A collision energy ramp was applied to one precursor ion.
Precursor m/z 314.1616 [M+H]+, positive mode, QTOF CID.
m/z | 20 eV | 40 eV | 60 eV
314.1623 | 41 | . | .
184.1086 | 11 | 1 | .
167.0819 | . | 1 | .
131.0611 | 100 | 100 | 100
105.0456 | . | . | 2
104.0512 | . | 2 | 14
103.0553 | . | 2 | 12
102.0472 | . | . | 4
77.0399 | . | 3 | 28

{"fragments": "184.1086 C8H14N3O2+; 131.0611 C8H7N2+; 77.0399 C6H5+", "formula": "C16H19N5O2", "smiles": "Cc1noc(C2CCC(CNCc3ccc4cn[nH]c4c3)O2)n1"}
